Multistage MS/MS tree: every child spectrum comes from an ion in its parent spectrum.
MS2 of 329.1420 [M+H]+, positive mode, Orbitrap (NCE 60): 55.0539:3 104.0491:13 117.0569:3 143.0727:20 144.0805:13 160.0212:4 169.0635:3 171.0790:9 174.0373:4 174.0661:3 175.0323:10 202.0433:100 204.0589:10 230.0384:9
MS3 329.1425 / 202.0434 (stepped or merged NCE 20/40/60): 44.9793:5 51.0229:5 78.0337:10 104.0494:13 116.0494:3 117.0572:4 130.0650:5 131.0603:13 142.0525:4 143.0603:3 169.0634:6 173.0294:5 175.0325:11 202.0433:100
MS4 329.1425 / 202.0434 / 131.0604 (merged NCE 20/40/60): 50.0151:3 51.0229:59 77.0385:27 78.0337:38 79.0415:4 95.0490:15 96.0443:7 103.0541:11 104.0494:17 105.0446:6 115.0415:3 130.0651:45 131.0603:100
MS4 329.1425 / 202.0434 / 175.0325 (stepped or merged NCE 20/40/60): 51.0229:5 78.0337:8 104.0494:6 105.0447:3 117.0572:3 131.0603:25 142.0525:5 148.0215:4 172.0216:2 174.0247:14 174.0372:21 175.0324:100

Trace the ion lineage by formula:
C17H21N4OS+, minus C7H13NO gives C10H8N3S+, minus CHN gives C9H7N2S+
Question: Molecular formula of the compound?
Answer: C17H20N4OS
Question: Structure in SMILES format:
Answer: O=C(CSc1ccc(-c2ccncc2)nn1)NC1CCCCC1
